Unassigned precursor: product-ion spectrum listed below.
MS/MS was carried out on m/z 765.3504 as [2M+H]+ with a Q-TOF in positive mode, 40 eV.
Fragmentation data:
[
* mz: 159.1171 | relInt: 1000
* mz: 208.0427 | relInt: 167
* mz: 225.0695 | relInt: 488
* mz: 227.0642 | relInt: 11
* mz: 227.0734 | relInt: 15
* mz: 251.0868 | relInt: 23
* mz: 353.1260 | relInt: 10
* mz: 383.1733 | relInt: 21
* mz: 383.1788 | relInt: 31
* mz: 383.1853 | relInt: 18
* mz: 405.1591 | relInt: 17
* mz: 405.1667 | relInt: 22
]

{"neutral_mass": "382.1715", "fragments": "225.0695 C10H13N2O2S+, 208.0427 C10H10NO2S+, 159.1171 C12H15+", "formula": "C22H26N2O2S", "smiles": "c1(NC(C)=O)ccc(SCC(=O)NC(C)c2ccc3c(c2)CCCC3)cc1"}
